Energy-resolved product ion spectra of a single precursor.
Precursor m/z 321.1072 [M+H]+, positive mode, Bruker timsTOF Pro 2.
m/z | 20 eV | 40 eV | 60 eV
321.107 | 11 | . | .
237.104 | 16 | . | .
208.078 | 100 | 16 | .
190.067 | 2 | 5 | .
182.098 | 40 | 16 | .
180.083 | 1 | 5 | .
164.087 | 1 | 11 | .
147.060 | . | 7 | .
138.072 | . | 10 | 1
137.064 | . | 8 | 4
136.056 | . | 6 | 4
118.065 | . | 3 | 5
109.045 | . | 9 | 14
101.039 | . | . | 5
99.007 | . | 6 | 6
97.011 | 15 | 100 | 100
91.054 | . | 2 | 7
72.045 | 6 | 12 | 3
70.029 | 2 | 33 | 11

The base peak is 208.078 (C11H11FNO2+) when the collision energy is low and 97.011 (C5H5S+) when it is high.
Q: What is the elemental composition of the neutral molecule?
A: C16H17FN2O2S
Q: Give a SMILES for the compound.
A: O=C(NCc1cccs1)N1CCOC(c2cccc(F)c2)C1
